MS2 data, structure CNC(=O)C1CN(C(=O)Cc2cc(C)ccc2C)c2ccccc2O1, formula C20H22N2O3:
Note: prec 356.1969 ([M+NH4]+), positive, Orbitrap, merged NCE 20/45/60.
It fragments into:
193.0972	100	C10H13N2O2+
119.0856	80	C9H11+
134.0603	39	C8H8NO+
108.0444	13	C6H6NO+
339.1700	12	C20H23N2O3+
86.0601	8	C4H8NO+
106.0654	7	C7H8N+
91.0544	5	C7H7+
